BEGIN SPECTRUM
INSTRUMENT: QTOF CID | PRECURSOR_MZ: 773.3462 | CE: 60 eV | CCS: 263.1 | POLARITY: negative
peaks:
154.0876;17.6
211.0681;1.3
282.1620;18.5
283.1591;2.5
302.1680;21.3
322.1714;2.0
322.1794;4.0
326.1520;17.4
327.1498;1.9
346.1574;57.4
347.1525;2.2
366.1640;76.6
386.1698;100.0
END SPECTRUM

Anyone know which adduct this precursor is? [2M-H]-. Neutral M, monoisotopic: 387.1770. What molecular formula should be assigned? C18H24F3N3O3. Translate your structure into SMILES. Cc1nn(CC(F)(F)F)c(C)c1C(C)C(=O)N1CCCC2(CC2C(=O)O)C1.
